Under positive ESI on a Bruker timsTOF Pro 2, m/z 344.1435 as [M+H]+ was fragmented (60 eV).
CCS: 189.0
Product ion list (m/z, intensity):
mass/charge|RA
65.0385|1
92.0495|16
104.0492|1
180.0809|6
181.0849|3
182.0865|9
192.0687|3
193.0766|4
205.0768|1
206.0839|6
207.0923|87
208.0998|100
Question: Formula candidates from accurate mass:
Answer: C10H23ClFN7OS (+1.4 ppm), C18H21N3O2S (+2.3 ppm), C9H22ClN7O5 (-2.5 ppm), C7H18F5N7O3 (-8.5 ppm); 60 CHNOPSFCl formulas within 10 ppm
Question: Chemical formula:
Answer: C18H21N3O2S
Question: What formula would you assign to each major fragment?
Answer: 208.0998 C14H12N2+, 207.0923 C14H11N2+, 206.0839 C14H10N2+, 193.0766 C13H9N2+, 192.0687 C13H8N2+
Question: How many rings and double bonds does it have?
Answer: 10
Question: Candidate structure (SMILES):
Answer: CCN(CC)S(=O)(=O)c1ccc(-c2cn3ccc(C)cc3n2)cc1
